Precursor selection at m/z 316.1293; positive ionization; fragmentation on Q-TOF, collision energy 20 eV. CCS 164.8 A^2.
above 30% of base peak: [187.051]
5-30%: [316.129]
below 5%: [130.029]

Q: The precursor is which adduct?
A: [M+H]+
Q: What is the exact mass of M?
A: 315.1219
Q: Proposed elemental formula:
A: C16H17N3O4
Q: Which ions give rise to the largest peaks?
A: 187.051 C10H7N2O2+
Q: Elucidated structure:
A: Cc1noc(-c2ccccc2C(=O)N2CCCC(C(=O)O)C2)n1
